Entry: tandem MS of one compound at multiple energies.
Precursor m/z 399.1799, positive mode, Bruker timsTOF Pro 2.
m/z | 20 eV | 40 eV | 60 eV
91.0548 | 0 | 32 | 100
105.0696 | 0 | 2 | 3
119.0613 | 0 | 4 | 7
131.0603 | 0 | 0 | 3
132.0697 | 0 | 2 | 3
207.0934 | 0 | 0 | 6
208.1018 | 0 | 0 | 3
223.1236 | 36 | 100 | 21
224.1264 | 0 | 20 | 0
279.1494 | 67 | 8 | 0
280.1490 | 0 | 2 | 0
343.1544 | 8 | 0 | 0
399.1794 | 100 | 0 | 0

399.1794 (C22H24N4NaO2+) dominates at low energy and 91.0548 (C7H7+) at high energy.
Q: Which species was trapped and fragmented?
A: [M+Na]+
Q: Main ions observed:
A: 279.1494 C18H19N2O+; 223.1236 C15H15N2+; 91.0548 C7H7+
Q: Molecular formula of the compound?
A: C22H24N4O2
Q: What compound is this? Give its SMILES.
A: CCc1nc(CN2CC(C)C(=O)N(Cc3ccccc3)c3ccccc32)no1
